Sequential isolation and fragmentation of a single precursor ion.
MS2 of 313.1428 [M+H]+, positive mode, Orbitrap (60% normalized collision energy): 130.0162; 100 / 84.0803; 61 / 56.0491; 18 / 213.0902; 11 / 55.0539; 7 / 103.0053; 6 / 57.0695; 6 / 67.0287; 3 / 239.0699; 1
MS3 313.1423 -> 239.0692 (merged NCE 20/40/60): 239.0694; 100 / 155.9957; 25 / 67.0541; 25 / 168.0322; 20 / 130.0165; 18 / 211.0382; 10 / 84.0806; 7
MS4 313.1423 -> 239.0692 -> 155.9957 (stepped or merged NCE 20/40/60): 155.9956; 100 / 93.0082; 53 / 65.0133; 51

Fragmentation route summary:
C14H22ClN4O2+ -(C4H10O)-> C10H12ClN4O+
FORMULA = C14H21ClN4O2
SMILES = C1CC(Nc2cc(Cl)ncn2)CCN1C(=O)OC(C)(C)C
